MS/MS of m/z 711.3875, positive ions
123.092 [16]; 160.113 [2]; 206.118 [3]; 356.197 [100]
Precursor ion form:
[2M+H]+
Q: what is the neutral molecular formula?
C20H25N3O3
Assign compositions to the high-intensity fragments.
356.197 C20H26N3O3+; 206.118 C12H16NO2+; 123.092 C7H11N2+
Structure, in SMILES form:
Cc1nn(C)c(C)c1CC(=O)N1CCC(C(=O)O)(c2ccccc2)CC1
Chemical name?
4-phenyl-1-[2-(1,3,5-trimethyl-1H-pyrazol-4-yl)acetyl]piperidine-4-carboxylic acid
Which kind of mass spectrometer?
Bruker timsTOF Pro 2
Which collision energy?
stepped 20/40/60 eV
CCS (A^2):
270.1
